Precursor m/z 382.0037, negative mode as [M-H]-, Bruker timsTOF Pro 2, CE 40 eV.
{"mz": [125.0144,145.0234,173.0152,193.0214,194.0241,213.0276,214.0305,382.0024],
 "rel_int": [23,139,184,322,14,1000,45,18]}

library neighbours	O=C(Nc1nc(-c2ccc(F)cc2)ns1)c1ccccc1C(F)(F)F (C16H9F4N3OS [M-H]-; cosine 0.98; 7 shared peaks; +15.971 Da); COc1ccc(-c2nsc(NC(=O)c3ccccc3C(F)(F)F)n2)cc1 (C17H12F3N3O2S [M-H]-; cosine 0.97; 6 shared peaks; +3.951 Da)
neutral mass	383.0107
formula	C16H9ClF3N3OS
precursor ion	C16H8ClF3N3OS-
smiles	O=C(Nc1nc(-c2ccccc2Cl)ns1)c1ccccc1C(F)(F)F
